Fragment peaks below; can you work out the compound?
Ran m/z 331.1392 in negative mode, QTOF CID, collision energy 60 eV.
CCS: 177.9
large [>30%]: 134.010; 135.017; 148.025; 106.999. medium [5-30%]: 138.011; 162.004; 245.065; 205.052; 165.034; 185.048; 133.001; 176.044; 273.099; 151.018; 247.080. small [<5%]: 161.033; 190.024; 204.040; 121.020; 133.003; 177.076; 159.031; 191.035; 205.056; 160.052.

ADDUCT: [M-H]-
FORMULA: C14H19F3N4O2
NAME: 1-(oxan-4-yl)-4-[5-(trifluoromethyl)-1H-imidazole-4-carbonyl]piperazine
SMILES: n1c[nH]c(C(F)(F)F)c1C(=O)N1CCN(C2CCOCC2)CC1
